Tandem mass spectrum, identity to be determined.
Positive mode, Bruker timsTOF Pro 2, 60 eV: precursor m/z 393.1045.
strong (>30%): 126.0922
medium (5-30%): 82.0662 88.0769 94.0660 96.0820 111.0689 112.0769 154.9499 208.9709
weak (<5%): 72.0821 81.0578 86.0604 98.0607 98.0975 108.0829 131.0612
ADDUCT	[M+H]+
NEUTRAL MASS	392.0960
PRECURSOR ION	C16H22BrN6O+
FRAGMENTS	154.9499 C6H4Br+, 126.0922 C7H12NO+, 112.0769 C6H10NO+, 98.0607 C5H8NO+, 96.0820 C6H10N+, 94.0660 C6H8N+, 88.0769 C4H10NO+, 82.0662 C5H8N+
FORMULA	C16H21BrN6O
SMILES	O1CCN(Cc2nnnn2-c2ccccc2Br)C2CN(C)CCC12
